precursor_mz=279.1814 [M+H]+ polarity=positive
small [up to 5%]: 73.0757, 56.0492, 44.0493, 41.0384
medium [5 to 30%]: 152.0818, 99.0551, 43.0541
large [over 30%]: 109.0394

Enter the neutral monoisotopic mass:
278.1743
State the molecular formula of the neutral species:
C14H22N4O2
What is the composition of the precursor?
C14H23N4O2+
Anyone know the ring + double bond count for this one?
6
Please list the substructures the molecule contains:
amide; lactam; piperazine; pyrazole
Top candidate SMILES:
CCC(CC)n1ncc(C(=O)N2CCNC(=O)C2)c1C
MS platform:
Orbitrap ID-X
CE:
60% (normalized)
